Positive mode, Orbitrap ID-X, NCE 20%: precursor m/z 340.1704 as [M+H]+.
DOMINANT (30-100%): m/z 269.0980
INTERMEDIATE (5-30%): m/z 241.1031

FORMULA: C21H22FNO2
FRAGMENTS: 269.0980 C17H14FO2+, 241.1031 C16H14FO+
GROUPS: methoxy; tertiary amine; benzene ring; pyrrolidine; aryl fluoride
SMILES: COc1ccc2c(c1)C(c1ccc(F)cc1)=C(CN1CCCC1)CO2
